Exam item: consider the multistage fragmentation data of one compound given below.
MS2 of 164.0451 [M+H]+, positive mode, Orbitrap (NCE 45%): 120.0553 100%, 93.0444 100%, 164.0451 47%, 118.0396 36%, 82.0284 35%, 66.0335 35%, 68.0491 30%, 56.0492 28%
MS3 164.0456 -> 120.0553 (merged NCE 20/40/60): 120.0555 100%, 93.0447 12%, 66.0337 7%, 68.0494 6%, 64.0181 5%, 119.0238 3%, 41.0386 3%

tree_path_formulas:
C7H6N3O2+ -(CO2)-> C6H6N3+
Question: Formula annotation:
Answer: C7H5N3O2
Question: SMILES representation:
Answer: C(=O)(O)c1ccc2cncnn12
